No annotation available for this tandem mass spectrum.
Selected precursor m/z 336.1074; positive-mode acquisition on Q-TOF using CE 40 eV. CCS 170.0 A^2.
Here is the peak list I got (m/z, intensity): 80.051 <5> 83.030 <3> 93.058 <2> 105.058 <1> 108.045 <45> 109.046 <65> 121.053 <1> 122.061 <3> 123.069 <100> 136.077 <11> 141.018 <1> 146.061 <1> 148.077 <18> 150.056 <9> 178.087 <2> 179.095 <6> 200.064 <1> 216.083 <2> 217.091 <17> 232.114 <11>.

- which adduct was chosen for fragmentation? [M+H]+
- Formula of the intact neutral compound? C17H18FNO3S
- Canonical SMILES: c1(NC(=O)C(C)S(=O)Cc2ccccc2F)ccccc1OC
